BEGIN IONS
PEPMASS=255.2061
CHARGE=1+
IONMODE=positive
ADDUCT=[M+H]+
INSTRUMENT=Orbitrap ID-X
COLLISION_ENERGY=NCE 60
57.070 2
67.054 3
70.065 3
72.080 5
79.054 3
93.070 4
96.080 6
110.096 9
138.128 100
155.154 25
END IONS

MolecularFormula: C14H26N2O2
Output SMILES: CC(C)(C)OC(=O)N1CCCCC12CCCNC2
